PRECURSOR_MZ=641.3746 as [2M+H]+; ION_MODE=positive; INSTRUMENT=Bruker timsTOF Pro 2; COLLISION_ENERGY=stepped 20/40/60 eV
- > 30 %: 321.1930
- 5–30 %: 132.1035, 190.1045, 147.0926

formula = C16H24N4O3
name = (2S,4R)-4-hydroxy-2-(methoxymethyl)-N-(2-methyl-5,6,7,8-tetrahydroquinazolin-6-yl)pyrrolidine-1-carboxamide
smiles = COCC1CC(O)CN1C(=O)NC1CCc2nc(C)ncc2C1
